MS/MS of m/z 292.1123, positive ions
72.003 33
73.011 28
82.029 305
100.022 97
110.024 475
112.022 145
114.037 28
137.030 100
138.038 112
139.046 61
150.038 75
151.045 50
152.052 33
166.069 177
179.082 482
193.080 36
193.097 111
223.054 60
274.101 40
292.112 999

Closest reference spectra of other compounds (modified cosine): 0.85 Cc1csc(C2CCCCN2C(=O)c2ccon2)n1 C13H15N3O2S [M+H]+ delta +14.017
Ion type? [M+H]+
Mass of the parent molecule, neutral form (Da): 291.1041
Candidate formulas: C12H22NO3PS (-2.7 ppm), C8H16F3N3O5 (+2.8 ppm), C14H17N3O2S (+3.0 ppm); 35 CHNOPSFCl formulas within 10 ppm
Formula: C14H17N3O2S
Which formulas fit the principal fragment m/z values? 179.082 C9H11N2O2+; 166.069 C9H12NS+; 112.022 C5H6NS+; 110.024 C5H4NO2+; 82.029 C4H4NO+
Structure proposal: Cc1cc(C(=O)N2CCCCC2c2nc(C)cs2)on1
Instrument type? Bruker timsTOF Pro 2
Which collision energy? 20/40/60 eV combined
Collision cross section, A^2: 165.2
